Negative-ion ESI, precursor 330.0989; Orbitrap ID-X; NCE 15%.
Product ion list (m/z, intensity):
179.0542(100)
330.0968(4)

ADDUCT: [M-H]-
CANDIDATE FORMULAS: C18H21NOS2 (-0.8 ppm), C13H13F4N5O (+1.7 ppm), C14H18FNO7 (-1.7 ppm), C10H23ClFN5S2 (-1.7 ppm); 27 CHNOPSFCl formulas within 5 ppm
FORMULA: C13H13F4N5O
FRAGMENTS: 179.0542 C5H6F3N4-
GROUPS: urea, benzene ring, trifluoromethyl, aryl fluoride
SMILES: Cc1cccc(NC(=O)NC(C)c2nc(C(F)(F)F)n[nH]2)c1F
